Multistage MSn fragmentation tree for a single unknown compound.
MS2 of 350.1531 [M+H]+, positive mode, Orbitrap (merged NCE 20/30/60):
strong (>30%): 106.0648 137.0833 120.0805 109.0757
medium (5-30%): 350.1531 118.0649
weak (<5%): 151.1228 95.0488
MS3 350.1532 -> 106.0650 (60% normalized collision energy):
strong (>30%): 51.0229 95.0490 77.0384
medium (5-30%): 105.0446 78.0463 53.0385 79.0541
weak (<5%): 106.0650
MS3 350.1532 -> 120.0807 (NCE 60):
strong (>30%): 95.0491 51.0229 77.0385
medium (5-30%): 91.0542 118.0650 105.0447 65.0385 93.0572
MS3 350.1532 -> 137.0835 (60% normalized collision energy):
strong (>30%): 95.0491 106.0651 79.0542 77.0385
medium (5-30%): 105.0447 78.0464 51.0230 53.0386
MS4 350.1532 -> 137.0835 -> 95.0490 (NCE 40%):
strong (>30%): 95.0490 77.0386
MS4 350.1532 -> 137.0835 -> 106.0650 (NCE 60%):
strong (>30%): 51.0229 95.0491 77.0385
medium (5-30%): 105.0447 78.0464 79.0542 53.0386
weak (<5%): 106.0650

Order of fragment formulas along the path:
C17H24N3O3S+ -(C10H16N2O3S)-> C7H8N+
C17H24N3O3S+ -(C9H14N2O3S)-> C8H10N+
C17H24N3O3S+ -(C9H13N2O2S)-> C8H11NO+ -(C2H4N)-> C6H7O+
C17H24N3O3S+ -(C9H13N2O2S)-> C8H11NO+ -(CH3O)-> C7H8N+
Q: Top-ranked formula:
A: C17H23N3O3S
Q: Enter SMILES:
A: Cn1cc(S(=O)(=O)N(CCO)c2ccccc2)c(C2CCCC2)n1
